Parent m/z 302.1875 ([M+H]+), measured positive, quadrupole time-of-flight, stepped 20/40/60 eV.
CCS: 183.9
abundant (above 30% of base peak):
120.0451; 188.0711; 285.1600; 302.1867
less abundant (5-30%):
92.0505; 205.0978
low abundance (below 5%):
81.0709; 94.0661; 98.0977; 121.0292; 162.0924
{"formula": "C17H23N3O2", "smiles": "O=C(NC1CCCCC1N)c1ccc(NC(=O)C2CC2)cc1"}
